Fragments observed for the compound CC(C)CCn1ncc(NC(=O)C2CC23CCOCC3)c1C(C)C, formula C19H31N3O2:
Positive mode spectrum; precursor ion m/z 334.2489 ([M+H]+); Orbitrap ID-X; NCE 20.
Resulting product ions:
abundant: 196.1805,334.2485
less abundant: 93.0698,139.0753,195.1127
low abundance: 292.2018
